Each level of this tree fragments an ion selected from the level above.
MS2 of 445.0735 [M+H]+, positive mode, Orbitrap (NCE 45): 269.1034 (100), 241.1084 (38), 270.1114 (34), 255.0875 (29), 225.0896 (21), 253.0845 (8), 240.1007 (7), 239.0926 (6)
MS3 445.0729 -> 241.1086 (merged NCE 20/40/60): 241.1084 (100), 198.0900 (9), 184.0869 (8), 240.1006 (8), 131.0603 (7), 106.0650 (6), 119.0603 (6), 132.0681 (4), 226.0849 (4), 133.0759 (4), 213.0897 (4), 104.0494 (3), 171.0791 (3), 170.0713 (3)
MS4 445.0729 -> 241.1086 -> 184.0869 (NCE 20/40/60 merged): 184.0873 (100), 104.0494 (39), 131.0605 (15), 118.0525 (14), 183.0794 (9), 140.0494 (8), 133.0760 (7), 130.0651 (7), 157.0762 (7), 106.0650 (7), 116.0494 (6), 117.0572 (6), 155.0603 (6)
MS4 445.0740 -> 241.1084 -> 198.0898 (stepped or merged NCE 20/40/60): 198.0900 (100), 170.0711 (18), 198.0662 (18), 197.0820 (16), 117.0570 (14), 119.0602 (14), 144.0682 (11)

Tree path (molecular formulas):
C20H18ClN4O4S+ -(C7H5ClO3S)-> C13H13N4O+
formula: C20H17ClN4O4S
smiles: COc1ccc2nc(-c3ccc(OC)c(NS(=O)(=O)c4ccccc4Cl)c3)cn2n1
